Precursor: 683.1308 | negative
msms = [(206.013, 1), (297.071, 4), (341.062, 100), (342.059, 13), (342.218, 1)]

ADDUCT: [2M-H]-
FORMULA: C14H15FN2O5S
INSTRUMENT: Bruker timsTOF Pro 2
COLLISION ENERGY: 40 eV
CCS: 236.4
